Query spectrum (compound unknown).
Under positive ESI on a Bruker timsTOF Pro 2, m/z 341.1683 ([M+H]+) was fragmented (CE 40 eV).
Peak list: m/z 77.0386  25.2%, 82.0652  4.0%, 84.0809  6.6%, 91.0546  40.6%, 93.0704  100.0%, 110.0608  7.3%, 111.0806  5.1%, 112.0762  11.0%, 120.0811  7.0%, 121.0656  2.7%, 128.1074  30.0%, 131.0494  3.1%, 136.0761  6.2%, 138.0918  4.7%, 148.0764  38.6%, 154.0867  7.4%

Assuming [M+H]+, subtracting the adduct gives 341.1683 - 1.0073 = 340.1610 Da for the neutral.
With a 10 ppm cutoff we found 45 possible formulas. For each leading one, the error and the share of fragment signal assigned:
C12H20N8O4 +0.8 ppm, 100%
C17H22F2N2O3 +3.5 ppm, 100%
C16H24N2O6 -7.1 ppm, 100%
C12H21ClN10 -8.5 ppm, 100%
Spectrum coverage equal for C17H22F2N2O3 and C12H20N8O4. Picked C17H22F2N2O3, +3.5 ppm, RDBE 7.
My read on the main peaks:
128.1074 C7H14NO+, loss of C10H9F2NO2
112.0762 C6H10NO+, loss of C11H13F2NO2
93.0704 C7H9+, loss of C10H14F2N2O3
91.0546 C7H7+, loss of C10H16F2N2O3; benzyl/tropylium
77.0386 C6H5+, loss of C11H18F2N2O3; phenyl
Putative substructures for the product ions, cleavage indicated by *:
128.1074 *N1C2CCC1CC(O)C2
93.0704 *Cc1ccccc1*
91.0546 *Cc1ccccc1*
77.0386 *c1ccccc1*
Best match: C(CNC(=O)N1C2CCC1CC(O)C2)c1ccccc1OC(F)F [C17H22F2N2O3]
